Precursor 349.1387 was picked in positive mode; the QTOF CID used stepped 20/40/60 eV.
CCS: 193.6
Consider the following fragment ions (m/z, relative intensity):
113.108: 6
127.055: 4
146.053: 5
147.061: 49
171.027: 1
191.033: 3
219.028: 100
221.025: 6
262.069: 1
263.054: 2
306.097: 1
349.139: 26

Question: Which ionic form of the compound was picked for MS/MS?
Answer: [M+H]+
Question: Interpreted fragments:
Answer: 219.028 C12H8FOS+, 113.108 C6H13N2+
Question: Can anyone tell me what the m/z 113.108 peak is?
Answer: C6H13N2+
Question: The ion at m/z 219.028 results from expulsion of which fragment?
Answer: C6H14N2O
Question: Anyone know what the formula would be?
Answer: C18H21FN2O2S
Question: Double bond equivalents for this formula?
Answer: 9
Question: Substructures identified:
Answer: amide; alcohol; tertiary amine; benzene ring; piperazine; thiophene; aryl fluoride
Question: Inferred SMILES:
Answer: Cc1cc(C(=O)N2CCN(CCO)CC2)sc1-c1ccc(F)cc1
Question: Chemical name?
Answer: 2-{4-[5-(4-fluorophenyl)-4-methylthiophene-2-carbonyl]piperazin-1-yl}ethan-1-ol
